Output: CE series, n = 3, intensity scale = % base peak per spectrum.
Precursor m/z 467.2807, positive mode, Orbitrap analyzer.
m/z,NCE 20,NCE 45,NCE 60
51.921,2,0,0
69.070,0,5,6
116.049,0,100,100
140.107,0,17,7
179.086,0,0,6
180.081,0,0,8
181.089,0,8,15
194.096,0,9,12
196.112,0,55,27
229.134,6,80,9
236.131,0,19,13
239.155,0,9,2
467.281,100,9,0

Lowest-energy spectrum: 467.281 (C30H35N4O+) on top. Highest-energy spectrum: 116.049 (C8H6N+) on top.
ADDUCT: [M+H]+
FORMULA: C30H34N4O
CLASS: Piperazines
SMILES: N#Cc1ccc(CNC(=O)CCCCCN2CCN(c3ccccc3-c3ccccc3)CC2)cc1
